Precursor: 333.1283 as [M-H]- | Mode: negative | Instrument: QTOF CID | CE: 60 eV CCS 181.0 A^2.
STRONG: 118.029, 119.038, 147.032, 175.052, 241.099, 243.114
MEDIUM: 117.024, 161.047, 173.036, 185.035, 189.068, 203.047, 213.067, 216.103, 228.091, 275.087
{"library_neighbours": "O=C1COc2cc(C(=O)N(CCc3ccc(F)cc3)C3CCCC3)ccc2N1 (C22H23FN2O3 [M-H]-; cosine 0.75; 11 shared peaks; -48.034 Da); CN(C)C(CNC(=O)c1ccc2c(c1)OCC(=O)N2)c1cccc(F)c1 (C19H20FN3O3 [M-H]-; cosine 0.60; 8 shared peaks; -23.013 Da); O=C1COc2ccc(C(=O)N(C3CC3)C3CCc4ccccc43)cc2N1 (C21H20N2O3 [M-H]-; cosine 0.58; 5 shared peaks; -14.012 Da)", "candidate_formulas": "C17H22N2O3S (+1.4 ppm), C15H24F2N2S2 (+2.0 ppm), C17H22F4S (-6.8 ppm); 61 CHNOPSFCl formulas within 10 ppm", "formula": "C17H22N2O3S", "fragments": "243.114 C14H15N2O2-, 147.032 C8H5NO2-, 119.038 C7H5NO-", "smiles": "CCSC1CCCCN(C(=O)c2ccc3c(c2)OCC(=O)N3)C1"}
